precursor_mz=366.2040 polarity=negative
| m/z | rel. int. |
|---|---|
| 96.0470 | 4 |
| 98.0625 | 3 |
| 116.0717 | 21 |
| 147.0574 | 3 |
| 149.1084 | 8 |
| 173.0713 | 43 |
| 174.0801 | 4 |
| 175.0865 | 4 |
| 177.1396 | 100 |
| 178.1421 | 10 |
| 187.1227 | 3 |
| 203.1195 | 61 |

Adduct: [M+HCOO]-
Formula: C17H27N3O3
Fragments: 203.1195 C12H15N2O-; 177.1396 C11H17N2-; 175.0865 C10H11N2O-; 174.0801 C10H10N2O-; 173.0713 C10H9N2O-; 149.1084 C9H13N2-; 116.0717 C5H10NO2-; 96.0470 C5H6NO-
Groups: amide, alcohol, pyrrolidine, pyrimidine
Smiles: CCC(C)c1nc(C)c(CC(=O)N2CC(O)CC2CO)c(C)n1
Name: 2-[2-(butan-2-yl)-4,6-dimethylpyrimidin-5-yl]-1-[4-hydroxy-2-(hydroxymethyl)pyrrolidin-1-yl]ethan-1-one
Instrument: Bruker timsTOF Pro 2
Collision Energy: 60 eV
Ccs: 197.7
